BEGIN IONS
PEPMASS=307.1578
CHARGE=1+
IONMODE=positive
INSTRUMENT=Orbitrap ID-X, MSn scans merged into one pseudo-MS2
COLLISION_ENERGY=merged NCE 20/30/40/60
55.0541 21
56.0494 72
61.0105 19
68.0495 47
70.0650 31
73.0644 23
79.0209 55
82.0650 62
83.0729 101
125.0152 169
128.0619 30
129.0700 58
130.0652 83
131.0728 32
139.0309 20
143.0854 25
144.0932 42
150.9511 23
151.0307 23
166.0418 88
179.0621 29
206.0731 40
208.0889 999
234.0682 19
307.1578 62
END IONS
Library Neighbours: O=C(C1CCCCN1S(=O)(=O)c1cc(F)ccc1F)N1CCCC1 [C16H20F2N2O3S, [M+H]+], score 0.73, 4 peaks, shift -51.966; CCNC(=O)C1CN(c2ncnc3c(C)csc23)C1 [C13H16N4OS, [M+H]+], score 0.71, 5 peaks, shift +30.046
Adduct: [M+H-H2O]+
Candidate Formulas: C14H28O6S (+1.3 ppm), C14H26ClFN2O3 (-1.6 ppm), C17H25ClN2O2 (+2.0 ppm), C16H25N2O3P (+2.5 ppm), C15H21F5N2 (-4.3 ppm); 16 CHNOPSFCl formulas within 5 ppm
Formula: C17H25ClN2O2
Precursor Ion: C17H24ClN2O+
Smiles: C(O)(c1ccc(Cl)cc1)C1CCN(C(=O)NCC(C)C)CC1
